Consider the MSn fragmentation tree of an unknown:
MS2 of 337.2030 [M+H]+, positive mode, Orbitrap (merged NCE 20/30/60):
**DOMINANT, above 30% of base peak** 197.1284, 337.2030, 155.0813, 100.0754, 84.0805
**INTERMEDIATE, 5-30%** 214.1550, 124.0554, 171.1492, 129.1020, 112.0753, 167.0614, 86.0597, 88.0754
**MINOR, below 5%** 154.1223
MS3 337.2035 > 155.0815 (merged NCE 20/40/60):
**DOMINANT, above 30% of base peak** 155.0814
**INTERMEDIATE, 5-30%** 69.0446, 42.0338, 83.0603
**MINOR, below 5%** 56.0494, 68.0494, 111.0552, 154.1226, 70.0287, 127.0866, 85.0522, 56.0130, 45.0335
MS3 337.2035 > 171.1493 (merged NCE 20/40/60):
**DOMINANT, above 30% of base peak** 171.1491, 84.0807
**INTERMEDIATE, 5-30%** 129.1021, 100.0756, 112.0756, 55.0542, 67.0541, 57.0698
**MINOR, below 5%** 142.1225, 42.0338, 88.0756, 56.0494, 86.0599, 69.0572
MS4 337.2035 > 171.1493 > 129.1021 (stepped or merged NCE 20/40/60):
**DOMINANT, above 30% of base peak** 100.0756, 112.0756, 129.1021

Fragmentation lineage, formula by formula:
C17H26FN4O2+ -(C10H15FN2)-> C7H11N2O2+
C17H26FN4O2+ -(C8H7FN2O)-> C9H19N2O+ -(C3H6)-> C6H13N2O+
1. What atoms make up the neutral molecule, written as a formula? C17H25FN4O2
2. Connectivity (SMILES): CC(NC(=O)N1CC(C)C(N2CCOCC2)C1)c1cncc(F)c1
